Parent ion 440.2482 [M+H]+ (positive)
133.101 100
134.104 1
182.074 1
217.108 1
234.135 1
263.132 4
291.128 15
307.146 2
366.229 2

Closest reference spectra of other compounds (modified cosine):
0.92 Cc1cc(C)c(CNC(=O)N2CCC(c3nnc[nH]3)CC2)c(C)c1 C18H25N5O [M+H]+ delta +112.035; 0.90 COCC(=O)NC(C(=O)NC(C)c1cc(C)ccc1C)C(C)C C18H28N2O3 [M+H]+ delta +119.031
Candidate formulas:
C25H39Cl2NO (+0.1 ppm), C24H33N5OS (+0.8 ppm), C16H34F5N5OS (+1.1 ppm), C23H35ClFN3O2 (+1.7 ppm), C25H34N3O2P (+4.7 ppm); 39 CHNOPSFCl formulas within 5 ppm
Which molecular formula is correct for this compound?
C24H33N5OS
Proposed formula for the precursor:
C24H34N5OS+
Which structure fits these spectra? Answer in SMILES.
Cc1cc(C)c(CNC(=O)C2CCN(c3cnc(N4CCSCC4)nc3)CC2)c(C)c1
Q: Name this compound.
1-[2-(THIOMORPHOLIN-4-YL)PYRIMIDIN-5-YL]-N-[(2,4,6-TRIMETHYLPHENYL)METHYL]PIPERIDINE-4-CARBOXAMIDE
Instrument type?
Orbitrap ID-X
Energy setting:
45% (normalized)
